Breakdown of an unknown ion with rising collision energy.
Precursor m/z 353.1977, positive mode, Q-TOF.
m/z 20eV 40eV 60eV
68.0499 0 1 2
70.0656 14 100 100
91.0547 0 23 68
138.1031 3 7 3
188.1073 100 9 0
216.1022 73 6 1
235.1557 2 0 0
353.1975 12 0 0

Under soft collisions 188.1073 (C12H14NO+) leads; under hard collisions 70.0656 (C4H8N+) leads.
Adduct: [M+H]+
Formula: C20H24N4O2
Smiles: O=C(C1CCCN1C(=O)Cc1ccccc1)N1CCC(n2cccn2)C1
